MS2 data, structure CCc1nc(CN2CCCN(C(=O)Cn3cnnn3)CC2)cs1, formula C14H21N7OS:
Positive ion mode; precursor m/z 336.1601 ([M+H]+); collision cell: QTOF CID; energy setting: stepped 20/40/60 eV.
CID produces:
+++ (>30%): 70.9953 / 126.0377 [C6H8NS+] / 308.1544
++ (5-30%): 128.0333 / 166.0980 / 224.1220 [C11H18N3S+] / 336.1603 [C14H22N7OS+]
+ (<5%): 140.0822
Collision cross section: 169.5
